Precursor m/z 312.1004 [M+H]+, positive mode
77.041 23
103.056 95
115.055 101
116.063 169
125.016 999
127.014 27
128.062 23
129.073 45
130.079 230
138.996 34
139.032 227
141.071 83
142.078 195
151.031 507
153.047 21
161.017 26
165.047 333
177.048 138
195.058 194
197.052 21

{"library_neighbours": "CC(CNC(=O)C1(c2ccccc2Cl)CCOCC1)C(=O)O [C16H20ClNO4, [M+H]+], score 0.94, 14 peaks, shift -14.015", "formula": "C15H18ClNO4", "fragments": "195.058 C11H12ClO+; 165.047 C10H10Cl+; 151.031 C9H8Cl+; 142.078 C11H10+; 139.032 C8H8Cl+; 130.079 C10H10+; 125.016 C7H6Cl+; 116.063 C9H8+", "groups": "carboxylic acid; amide; benzene ring; aryl chloride", "smiles": "O=C(N(C)CC(=O)O)C1(c2ccccc2Cl)CCOCC1", "instrument": "Bruker timsTOF Pro 2", "collision_energy": "40 eV", "ccs": "240.6"}
